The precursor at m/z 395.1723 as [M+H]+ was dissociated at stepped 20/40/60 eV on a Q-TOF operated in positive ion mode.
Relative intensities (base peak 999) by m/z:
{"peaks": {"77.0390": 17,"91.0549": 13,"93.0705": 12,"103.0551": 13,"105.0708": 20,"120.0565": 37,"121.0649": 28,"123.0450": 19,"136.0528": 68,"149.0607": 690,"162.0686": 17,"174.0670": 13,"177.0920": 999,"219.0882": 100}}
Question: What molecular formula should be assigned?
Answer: C21H22N4O4
Question: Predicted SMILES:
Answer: CCC(NC(=O)CCc1nc(-c2ccccn2)no1)c1ccc2c(c1)OCCO2
Question: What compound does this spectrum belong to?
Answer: N-[1-(2,3-dihydro-1,4-benzodioxin-6-yl)propyl]-3-[3-(pyridin-2-yl)-1,2,4-oxadiazol-5-yl]propanamide
